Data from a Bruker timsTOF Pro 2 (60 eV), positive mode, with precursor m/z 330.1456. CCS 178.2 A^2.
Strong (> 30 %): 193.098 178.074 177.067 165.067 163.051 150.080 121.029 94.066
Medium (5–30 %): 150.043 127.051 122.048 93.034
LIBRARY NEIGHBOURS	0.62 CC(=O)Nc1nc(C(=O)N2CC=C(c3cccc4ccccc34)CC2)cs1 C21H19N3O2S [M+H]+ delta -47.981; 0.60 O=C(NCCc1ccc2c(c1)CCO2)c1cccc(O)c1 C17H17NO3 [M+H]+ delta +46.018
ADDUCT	[M+H]+
FORMULA	C17H19N3O4
PRECURSOR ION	C17H20N3O4+
NAME	2-hydroxy-N-[1-(5-methoxy-6-oxo-1,6-dihydropyrimidin-2-yl)cyclopentyl]benzamide
SMILES	c1(OC)cnc(C2(NC(=O)c3ccccc3O)CCCC2)[nH]c1=O
